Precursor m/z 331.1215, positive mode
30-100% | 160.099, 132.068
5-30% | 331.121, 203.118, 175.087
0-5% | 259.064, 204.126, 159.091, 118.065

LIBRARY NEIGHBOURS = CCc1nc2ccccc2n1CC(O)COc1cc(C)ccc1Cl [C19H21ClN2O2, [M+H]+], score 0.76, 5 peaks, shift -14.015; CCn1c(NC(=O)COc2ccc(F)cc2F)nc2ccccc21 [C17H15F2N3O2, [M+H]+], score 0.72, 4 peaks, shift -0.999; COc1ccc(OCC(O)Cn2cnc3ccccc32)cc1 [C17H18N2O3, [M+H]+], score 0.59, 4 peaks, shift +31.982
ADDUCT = [M+H]+
FORMULA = C18H19ClN2O2
SMILES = CCOCCn1c(COc2ccc(Cl)cc2)nc2ccccc21
INSTRUMENT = Orbitrap ID-X
COLLISION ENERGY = 30% (normalized)
